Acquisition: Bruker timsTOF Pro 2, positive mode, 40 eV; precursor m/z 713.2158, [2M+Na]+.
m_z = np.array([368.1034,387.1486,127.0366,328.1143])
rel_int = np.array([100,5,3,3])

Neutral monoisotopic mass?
345.1147
Neutral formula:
C17H19N3O3S
Anyone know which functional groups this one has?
amide, aniline nitrogen, sulfonamide, benzene ring
Predicted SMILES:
S(C)(=O)(=O)NCC(=O)Nc1ccc(N2CCc3ccccc32)cc1
